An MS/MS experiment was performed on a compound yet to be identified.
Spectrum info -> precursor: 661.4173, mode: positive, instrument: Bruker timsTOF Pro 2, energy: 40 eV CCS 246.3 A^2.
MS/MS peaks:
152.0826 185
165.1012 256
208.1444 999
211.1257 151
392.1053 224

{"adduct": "[2M+H]+", "precursor_ion": "C36H53N8O4+", "formula": "C18H26N4O2", "rdbe": "8", "smiles": "O=C(c1cnn(C(C)(C)C)c1C)N1CCOCC1c1cccn1C"}
